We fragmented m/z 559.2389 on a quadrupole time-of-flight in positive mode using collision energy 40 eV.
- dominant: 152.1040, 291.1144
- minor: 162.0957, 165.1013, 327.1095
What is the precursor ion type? [2M+Na]+. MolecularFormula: C13H20N2O2S. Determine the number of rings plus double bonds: 5. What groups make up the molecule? alcohol; urea; pyrrolidine; thiophene. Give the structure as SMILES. Cc1cscc1NC(=O)N1CCCC1CCCO.
